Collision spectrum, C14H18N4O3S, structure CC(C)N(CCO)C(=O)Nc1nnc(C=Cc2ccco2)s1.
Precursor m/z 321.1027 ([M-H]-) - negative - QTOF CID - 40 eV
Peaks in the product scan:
**large, > 30 %** 152.083 170.093
**medium, 5–30 %** 84.081 109.011 110.061 140.083 192.023
**small, ≤ 5 %** 77.039 218.003 218.038 303.091
CCS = 183.1
